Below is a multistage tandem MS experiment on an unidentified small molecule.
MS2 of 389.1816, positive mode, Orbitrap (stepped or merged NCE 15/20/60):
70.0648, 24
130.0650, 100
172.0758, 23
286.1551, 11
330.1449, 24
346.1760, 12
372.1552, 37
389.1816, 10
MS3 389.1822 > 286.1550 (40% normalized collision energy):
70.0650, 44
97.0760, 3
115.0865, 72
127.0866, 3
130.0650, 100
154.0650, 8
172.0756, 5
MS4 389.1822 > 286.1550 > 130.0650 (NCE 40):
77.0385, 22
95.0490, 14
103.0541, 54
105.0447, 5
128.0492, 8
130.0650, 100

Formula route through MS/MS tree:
C19H25N4O5+ -(C3H5NO3)-> C16H20N3O2+ -(C7H12N2O2)-> C9H8N+
How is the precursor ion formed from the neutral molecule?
[M+H]+
Formula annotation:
C19H24N4O5
What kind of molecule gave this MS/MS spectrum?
Organic acids and derivatives > Carboxylic acids and derivatives > Amino acids, peptides, and analogues
In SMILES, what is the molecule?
CC(=O)c1cn(CCC(=O)NC(CCCNC(N)=O)C(=O)O)c2ccccc12
